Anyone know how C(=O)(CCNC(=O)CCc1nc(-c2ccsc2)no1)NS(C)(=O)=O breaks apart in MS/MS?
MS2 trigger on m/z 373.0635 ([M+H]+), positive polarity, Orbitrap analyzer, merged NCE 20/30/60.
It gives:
55.0177;94,72.0441;9,84.0441;10,100.0212;7,100.0391;15,125.0166;11,126.0548;25,136.0214;21,150.0218;9,154.0498;100,179.0274;31,207.0223;39,224.0490;11,236.0489;9,249.0542;30,278.0596;73.
